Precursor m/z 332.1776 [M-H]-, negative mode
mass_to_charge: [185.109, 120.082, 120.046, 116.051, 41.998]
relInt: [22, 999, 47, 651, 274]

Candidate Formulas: C18H24FN3O2 (-1.1 ppm), C21H23N3O (+2.3 ppm), C19H28NO2P (-2.7 ppm), C13H27F4N3S (-3.9 ppm), C13H27N5O3S (+4.2 ppm); 15 CHNOPSFCl formulas within 5 ppm
Formula: C21H23N3O
Fragments: 120.082 C8H10N-; 116.051 C8H6N-; 41.998 CNO-
Groups: nitrile; urea; benzene ring; pyrrolidine
Smiles: CCc1ccc(NC(=O)N2CCCC2C(C#N)c2ccccc2)cc1
Instrument: Orbitrap ID-X
Collision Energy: 60% (normalized)
